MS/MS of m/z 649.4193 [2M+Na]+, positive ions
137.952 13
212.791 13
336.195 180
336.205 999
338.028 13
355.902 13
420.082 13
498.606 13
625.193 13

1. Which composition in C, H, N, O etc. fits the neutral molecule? C19H27N3O
2. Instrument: Bruker timsTOF Pro 2
3. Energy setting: 40 eV
4. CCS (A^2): 246.2
